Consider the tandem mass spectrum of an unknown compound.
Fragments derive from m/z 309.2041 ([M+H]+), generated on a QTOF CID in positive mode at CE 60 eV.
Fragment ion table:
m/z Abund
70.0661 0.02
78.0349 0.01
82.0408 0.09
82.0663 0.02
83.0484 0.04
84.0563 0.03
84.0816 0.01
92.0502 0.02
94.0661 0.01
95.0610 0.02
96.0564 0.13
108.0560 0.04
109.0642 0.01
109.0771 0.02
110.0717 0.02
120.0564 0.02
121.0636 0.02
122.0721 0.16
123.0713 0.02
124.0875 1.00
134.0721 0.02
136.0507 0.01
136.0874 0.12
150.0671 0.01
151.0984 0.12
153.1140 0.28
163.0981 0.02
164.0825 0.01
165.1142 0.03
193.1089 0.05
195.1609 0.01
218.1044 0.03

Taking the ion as [M+H]+, the neutral mass is 309.2041 - 1.0073 = 308.1968 Da.
We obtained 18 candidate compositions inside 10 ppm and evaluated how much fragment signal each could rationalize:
C14H24N6O2 +2.4 ppm, 98%
C18H28O4 -6.3 ppm, 77%
C9H22F2N10 -9.3 ppm, 75%
m/z 153.1140 fits C14H24N6O2 (as C7H13N4+) and rules out C18H28O4.
In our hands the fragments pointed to C14H24N6O2: +2.4 ppm, RDBE 6.
Consistent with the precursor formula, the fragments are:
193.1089 C9H13N4O+, loss of C5H12N2O
153.1140 C7H13N4+, loss of C7H12N2O2
151.0984 C7H11N4+, loss of C7H14N2O2
136.0874 C7H10N3+, loss of C7H15N3O2
124.0875 C6H10N3+, loss of C8H15N3O2
122.0721 C6H8N3+, loss of C8H17N3O2
96.0564 C4H6N3+, loss of C10H19N3O2
83.0484 C5H7O+, loss of C9H18N6O
82.0408 C3H4N3+, loss of C11H21N3O2
These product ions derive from C(=O)(CNC(=O)NC)N1CCCC(c2nncn2C(C)C)C1, molecular formula C14H24N6O2.
